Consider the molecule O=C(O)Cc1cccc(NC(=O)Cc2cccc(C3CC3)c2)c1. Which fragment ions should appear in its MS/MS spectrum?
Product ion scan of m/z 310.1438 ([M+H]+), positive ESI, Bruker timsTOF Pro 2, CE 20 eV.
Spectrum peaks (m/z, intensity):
strong (>30%): 264.139 [C18H18NO+]
medium (5-30%): 236.144 [C17H18N+] 310.145 [C19H20NO3+] 108.081 [C7H10N+] 129.071 [C10H9+]
weak (<5%): 132.082 [C9H10N+] 157.066 [C11H9O+] 106.066 [C7H8N+] 131.086 [C10H11+] 222.092 [C15H12NO+] 152.071 [C8H10NO2+]
CCS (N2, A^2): 177.9
